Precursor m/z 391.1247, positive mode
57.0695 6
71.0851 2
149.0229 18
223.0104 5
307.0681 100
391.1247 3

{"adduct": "[M+H]+", "candidate_formulas": "C10H21ClF2N8O2S (+2.4 ppm), C18H22N4O2S2 (-2.5 ppm), C16H16F2N8S (-3.2 ppm), C14H19FN4O8 (-3.3 ppm), C18H19F5N2S (-3.8 ppm); 75 CHNOPSFCl formulas within 5 ppm", "formula": "C18H22N4O2S2", "fragments": "307.0681 C13H15N4OS2+; 223.0104 C8H7N4S2+; 57.0695 C4H9+", "smiles": "CC(C)CC(=O)Nc1nc2cc3sc(NC(=O)CC(C)C)nc3cc2s1", "instrument": "Orbitrap ID-X", "collision_energy": "NCE 30%"}
